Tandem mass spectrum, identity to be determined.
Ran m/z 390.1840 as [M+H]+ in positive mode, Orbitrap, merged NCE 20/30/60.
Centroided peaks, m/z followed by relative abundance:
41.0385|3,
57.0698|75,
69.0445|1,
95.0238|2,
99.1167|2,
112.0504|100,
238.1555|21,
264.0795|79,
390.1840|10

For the [M+H]+ case the neutral comes to 390.1840 - 1.0073 = 389.1767 Da.
45 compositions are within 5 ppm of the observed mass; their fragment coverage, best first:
C15H28ClN7OS +0.7 ppm, 100%
C12H23N9O6 -1.0 ppm, 100%
C17H25F2N3O5 +1.3 ppm, 100%
C20H27N3O3S -1.5 ppm, 100%
Peak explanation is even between C17H25F2N3O5 and C12H23N9O6. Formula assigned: C17H25F2N3O5 (+1.3 ppm, RDBE 6).
Annotated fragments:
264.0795 C9H12F2N3O4+, loss of C8H14O
238.1555 C12H20N3O2+, loss of C5H6F2O3
112.0504 C4H6N3O+, loss of C13H20F2O4
57.0698 C4H9+, loss of C13H17F2N3O5; butyl cation
Substructure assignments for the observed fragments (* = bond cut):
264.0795 *Nc1ccn(C2OC(CO)C(O)C2(F)F)c(=O)n1
238.1555 *n1ccc(NC(=O)C(CCC)CCC)nc1=O
112.0504 *Nc1ccn(*)c(=O)n1
The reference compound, C(=O)(Nc1ccn(C2OC(CO)C(O)C2(F)F)c(=O)n1)C(CCC)CCC, has the formula C17H25F2N3O5.
